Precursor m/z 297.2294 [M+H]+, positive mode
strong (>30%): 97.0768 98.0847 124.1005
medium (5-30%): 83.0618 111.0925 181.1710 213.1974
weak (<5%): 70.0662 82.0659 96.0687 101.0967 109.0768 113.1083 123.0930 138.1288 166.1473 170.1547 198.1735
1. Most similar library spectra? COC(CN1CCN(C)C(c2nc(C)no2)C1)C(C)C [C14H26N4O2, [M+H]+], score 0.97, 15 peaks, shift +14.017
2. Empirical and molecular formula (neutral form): C15H28N4O2
3. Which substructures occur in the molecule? methoxy, tertiary amine, piperazine
4. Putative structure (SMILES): CCC(C)C(CN1CCN(C)C(c2nc(C)no2)C1)OC
5. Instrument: Bruker timsTOF Pro 2
6. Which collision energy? 40 eV
7. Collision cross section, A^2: 170.3
